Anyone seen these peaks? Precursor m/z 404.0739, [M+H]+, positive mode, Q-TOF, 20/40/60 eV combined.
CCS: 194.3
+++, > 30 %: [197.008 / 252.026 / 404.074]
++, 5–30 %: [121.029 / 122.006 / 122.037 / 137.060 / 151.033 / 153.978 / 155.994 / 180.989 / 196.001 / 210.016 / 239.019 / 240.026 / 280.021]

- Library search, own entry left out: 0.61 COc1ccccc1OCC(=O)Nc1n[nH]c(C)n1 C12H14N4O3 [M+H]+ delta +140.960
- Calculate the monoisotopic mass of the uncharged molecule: 403.0660
- Which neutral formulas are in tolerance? C11H14F4N5O5P (-0.6 ppm), C18H17N3O4S2 (+1.4 ppm), C13H12F3N7O3S (-2.0 ppm), C11H18ClF4NO8 (+2.3 ppm), C12H12F6N5O2P (+8.3 ppm); 211 CHNOPSFCl formulas within 10 ppm
- What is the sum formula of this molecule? C18H17N3O4S2
- Interpreted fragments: 280.021 C11H10N3O2S2+, 252.026 C10H10N3OS2+, 240.026 C9H10N3OS2+, 210.016 C8H8N3S2+, 121.029 C7H5O2+
- Top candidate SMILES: COc1ccccc1OCC(=O)Nc1nc(-c2cccs2)c(NC(C)=O)s1
- Which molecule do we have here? N-[5-acetamido-4-(thiophen-2-yl)-1,3-thiazol-2-yl]-2-(2-methoxyphenoxy)acetamide
